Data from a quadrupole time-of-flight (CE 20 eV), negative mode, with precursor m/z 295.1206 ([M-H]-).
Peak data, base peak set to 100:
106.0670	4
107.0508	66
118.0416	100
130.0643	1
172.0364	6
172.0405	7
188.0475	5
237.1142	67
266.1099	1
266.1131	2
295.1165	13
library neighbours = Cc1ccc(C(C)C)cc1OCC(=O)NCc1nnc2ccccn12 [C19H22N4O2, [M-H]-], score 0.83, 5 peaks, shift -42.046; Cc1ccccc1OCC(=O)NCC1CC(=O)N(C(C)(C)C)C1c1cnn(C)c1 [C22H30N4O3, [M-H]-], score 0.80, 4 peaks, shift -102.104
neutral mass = 296.1273
candidate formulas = C16H16N4O2 (+1.9 ppm), C12H21FO7 (+2.5 ppm), C11H17ClN8 (+4.7 ppm), C12H24O6S (-5.0 ppm), C11H22FN2O4P (-7.6 ppm); 29 CHNOPSFCl formulas within 10 ppm
formula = C16H16N4O2
fragments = 118.0416 C6H4N3-; 107.0508 C7H7O-
groups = amide; benzene ring; pyridine
smiles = Cc1cccc(OCC(=O)NCc2nnc3ccccn23)c1
